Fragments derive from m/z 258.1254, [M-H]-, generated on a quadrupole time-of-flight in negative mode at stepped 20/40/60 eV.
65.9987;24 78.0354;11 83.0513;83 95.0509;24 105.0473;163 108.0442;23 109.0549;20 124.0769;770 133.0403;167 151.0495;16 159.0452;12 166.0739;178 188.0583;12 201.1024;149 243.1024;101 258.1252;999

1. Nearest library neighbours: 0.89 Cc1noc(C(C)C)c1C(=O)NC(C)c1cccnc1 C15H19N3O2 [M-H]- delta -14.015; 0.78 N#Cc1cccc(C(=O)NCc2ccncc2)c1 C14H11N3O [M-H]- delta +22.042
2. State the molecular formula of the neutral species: C14H17N3O2
3. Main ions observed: 166.0739 C8H10N2O2-; 133.0403 C7H5N2O-; 124.0769 C7H10NO-
4. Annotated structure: c1(C(C)C)onc(C)c1C(=O)NCc1cccnc1
